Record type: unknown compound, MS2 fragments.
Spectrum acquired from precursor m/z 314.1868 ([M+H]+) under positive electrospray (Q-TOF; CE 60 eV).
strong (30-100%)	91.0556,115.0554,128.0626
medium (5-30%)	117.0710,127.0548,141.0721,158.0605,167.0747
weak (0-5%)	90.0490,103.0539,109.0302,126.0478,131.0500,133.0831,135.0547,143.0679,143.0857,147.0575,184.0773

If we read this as [M+H]+, the neutral should be 314.1868 - 1.0073 = 313.1795 Da.
The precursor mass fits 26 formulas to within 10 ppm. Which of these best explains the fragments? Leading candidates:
C11H23N9S -0.6 ppm, 79%
C18H23N3O2 +1.6 ppm, 95%
C11H20FN9O +6.5 ppm, 94%
C13H21F2N7 -10.0 ppm, 93%
Tied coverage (C18H23N3O2 / C11H20FN9O). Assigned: C18H23N3O2 | +1.6 ppm | RDBE 9
Key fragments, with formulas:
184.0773 C12H10NO+, loss of C6H14N2O
167.0747 C12H9N+, loss of C6H15N2O2
158.0605 C10H8NO+, loss of C8H16N2O
141.0721 C11H9+, loss of C7H15N3O2
135.0547 C7H7N2O+, loss of C11H17NO
128.0626 C10H8+, loss of C8H16N3O2
127.0548 C10H7+, loss of C8H17N3O2
117.0710 C9H9+, loss of C9H15N3O2
115.0554 C9H7+, loss of C9H17N3O2
Candidate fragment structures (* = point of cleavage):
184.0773 *C(=O)N1CCC=C(c2ccccc2)C1
141.0721 *CCC=C(C*)c1ccccc1
The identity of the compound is c1(C2=CCCN(C(=O)NC3CCC(=O)N(C)C3)C2)ccccc1, formula C18H23N3O2.
Chiral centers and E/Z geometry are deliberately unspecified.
